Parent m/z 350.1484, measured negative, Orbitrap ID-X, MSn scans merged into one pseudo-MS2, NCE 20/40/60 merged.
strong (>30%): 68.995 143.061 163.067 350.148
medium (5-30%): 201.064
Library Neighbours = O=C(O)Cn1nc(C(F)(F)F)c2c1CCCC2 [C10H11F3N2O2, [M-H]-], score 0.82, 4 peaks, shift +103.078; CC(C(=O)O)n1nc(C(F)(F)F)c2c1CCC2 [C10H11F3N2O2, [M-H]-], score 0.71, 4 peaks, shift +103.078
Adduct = [M-H]-
Formula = C18H20F3N3O
Fragments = 201.064 C9H8F3N2-; 163.067 C9H8FN2-; 143.061 C9H7N2-; 68.995 CF3-
Smiles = C1CCCc2c(C(F)(F)F)nn(CC(=O)NCCc3ccccc3)c21
